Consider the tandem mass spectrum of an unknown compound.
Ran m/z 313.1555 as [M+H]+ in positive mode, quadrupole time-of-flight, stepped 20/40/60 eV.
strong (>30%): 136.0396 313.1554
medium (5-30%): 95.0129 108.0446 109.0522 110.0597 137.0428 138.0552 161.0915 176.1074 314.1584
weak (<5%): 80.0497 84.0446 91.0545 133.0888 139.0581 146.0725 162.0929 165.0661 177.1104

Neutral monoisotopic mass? 312.1474
Calculated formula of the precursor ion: C18H21N2O3+
Assign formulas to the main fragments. 176.1074 C11H14NO+, 138.0552 C7H8NO2+, 136.0396 C7H6NO2+
Peak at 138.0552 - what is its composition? C7H8NO2+
Which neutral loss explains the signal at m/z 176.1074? C7H7NO2
Is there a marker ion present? 91.0545 = benzyl/tropylium
Anyone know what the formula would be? C18H20N2O3
Rings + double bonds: 10
Which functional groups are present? amide, methoxy, benzene ring, pyridine, pyrrolidine
Give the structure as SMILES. COc1cccc(C2CCCN2C(=O)c2ccc(=O)n(C)c2)c1
